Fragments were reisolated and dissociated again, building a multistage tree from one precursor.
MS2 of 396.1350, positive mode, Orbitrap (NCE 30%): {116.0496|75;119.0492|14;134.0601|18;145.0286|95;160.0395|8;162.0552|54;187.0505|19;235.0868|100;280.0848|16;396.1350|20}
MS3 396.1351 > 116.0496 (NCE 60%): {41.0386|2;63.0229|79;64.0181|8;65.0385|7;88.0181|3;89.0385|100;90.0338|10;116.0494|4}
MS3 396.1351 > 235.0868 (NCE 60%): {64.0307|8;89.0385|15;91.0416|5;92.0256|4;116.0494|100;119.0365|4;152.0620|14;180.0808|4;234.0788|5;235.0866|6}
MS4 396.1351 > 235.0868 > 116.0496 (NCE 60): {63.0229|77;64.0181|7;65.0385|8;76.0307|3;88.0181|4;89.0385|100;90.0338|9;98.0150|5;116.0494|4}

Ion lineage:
C24H18N3O3+ -(C16H12N2O3)-> C8H6N+
C24H18N3O3+ -(C9H7NO2)-> C15H11N2O+ -(C7H5NO)-> C8H6N+
Question: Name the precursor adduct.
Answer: [M+H]+
Question: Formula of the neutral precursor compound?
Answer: C24H17N3O3
Question: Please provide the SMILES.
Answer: N#Cc1ccccc1COc1ccc(C=NNC(=O)c2cc3ccccc3o2)cc1
